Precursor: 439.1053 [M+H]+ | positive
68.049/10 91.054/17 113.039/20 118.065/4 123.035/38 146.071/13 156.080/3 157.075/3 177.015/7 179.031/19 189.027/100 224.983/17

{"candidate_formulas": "C19H17F3N4O3S (+1.5 ppm), C19H26ClF2O3PS (-3.8 ppm), C20H24FN2O2PS2 (-4.7 ppm); 153 CHNOPSFCl formulas within 5 ppm", "formula": "C19H17F3N4O3S", "fragments": "224.983 C7H4F3O3S+, 146.071 C8H8N3+, 68.049 C4H6N+", "groups": "sulfonamide; benzene ring; pyrrolidine; trifluoromethyl", "smiles": "c1(-c2ccccc2)cn(C2CCN(S(=O)(=O)c3ccc(OC(F)(F)F)cc3)C2)nn1", "instrument": "Orbitrap ID-X", "collision_energy": "NCE 60"}
